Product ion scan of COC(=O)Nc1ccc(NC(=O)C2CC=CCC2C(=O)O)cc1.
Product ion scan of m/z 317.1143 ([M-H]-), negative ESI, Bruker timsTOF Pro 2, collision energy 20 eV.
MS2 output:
strong (>30%): 317.1138 [C16H17N2O5-] 151.0399 [C8H7O3-] 273.1240 [C15H17N2O3-] 165.0668 [C8H9N2O2-] 299.1033 [C16H15N2O4-] 285.0874 [C15H13N2O4-]
medium (5-30%): 241.0978 [C14H13N2O2-] 107.0498 [C7H7O-] 271.1084 [C15H15N2O3-] 191.0457 [C9H7N2O3-] 267.0779 [C15H11N2O3-]
weak (<5%): 106.0531 133.0296 [C8H5O2-] 133.0412 [C7H5N2O-]
CCS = 181.8
